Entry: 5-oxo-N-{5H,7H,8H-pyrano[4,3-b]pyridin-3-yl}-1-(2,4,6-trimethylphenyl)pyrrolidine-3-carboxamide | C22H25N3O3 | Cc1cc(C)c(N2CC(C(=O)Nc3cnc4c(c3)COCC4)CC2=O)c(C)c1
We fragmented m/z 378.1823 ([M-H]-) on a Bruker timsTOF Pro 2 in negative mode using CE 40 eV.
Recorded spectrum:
	<181.0055, 2>
	<203.0807, 100>
	<216.1054, 30>
	<228.1031, 27>
	<231.0770, 74>
	<237.0539, 3>
CCS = 214.1
